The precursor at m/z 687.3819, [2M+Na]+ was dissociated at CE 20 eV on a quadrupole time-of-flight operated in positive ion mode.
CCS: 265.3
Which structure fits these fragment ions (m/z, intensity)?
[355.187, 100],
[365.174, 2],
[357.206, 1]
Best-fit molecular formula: C16H24N6O2
